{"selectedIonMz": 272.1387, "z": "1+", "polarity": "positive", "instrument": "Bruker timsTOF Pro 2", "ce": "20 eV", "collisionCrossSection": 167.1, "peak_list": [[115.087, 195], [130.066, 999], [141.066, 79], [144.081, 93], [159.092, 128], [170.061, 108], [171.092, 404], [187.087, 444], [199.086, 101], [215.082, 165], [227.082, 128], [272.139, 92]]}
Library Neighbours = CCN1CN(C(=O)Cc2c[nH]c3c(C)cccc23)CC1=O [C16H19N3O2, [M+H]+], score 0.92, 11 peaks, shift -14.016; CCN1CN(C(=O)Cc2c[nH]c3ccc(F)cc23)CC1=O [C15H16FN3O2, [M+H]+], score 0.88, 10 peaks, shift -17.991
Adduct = [M+H]+
Neutral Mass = 271.1321
Formula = C15H17N3O2
Diagnostic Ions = 130.066 = indolylmethyl (quinolinium)
Rdbe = 9
Smiles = CCN1CN(C(=O)Cc2c[nH]c3ccccc23)CC1=O
Name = 3-ethyl-1-[2-(1H-indol-3-yl)acetyl]imidazolidin-4-one
